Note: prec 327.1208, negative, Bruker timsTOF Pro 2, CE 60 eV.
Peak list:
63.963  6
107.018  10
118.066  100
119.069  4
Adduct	[M-H]-
Formula	C15H24N2O2S2
Precursor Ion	C15H23N2O2S2-
Fragments	118.066 C8H8N-, 107.018 C3H7O2S-, 63.963 O2S-
Smiles	CCCS(=O)(=O)Nc1cc(CN2CCSCC2)ccc1C
